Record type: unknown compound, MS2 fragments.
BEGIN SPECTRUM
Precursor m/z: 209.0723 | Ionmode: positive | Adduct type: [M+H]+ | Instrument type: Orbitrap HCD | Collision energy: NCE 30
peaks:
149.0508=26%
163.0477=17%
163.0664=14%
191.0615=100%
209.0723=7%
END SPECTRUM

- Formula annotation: C10H9FN2O2
- SMILES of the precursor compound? O=C(O)CCc1nc2c(F)cccc2[nH]1
